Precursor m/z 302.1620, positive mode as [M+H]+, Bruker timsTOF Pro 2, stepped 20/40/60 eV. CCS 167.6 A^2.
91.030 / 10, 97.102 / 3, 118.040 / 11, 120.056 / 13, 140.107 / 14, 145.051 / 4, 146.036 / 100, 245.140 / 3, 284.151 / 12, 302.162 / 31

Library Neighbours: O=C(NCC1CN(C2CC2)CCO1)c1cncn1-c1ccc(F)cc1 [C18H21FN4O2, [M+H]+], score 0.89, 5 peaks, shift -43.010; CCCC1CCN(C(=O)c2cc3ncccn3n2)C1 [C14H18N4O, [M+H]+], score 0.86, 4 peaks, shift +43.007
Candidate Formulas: C15H19N5O2 (+2.8 ppm), C14H24ClN3O2 (-3.3 ppm), C10H19F4N5O (+7.1 ppm), C10H17F2N9 (-9.2 ppm); 21 CHNOPSFCl formulas within 10 ppm
Formula: C15H19N5O2
Groups: amide, lactam, imidazole
Smiles: C(C)C1(CC)CNC(=O)C1NC(=O)c1cnc2cccnn12
